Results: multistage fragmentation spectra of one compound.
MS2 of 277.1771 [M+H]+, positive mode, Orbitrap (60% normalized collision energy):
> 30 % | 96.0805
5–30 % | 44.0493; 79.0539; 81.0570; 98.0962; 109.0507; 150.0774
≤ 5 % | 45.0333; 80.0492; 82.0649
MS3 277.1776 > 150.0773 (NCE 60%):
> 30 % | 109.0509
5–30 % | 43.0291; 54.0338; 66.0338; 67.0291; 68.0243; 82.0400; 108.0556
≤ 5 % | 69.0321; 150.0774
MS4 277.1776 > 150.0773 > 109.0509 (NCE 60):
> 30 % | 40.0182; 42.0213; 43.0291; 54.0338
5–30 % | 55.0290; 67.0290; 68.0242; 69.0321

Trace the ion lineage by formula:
C13H21N6O+ -(C7H13NO)-> C6H8N5+ -(C2H3N)-> C4H5N4+
Identify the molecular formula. C13H20N6O. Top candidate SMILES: COCC1(CNc2cc(C)nc3ncnn23)CCCN1.
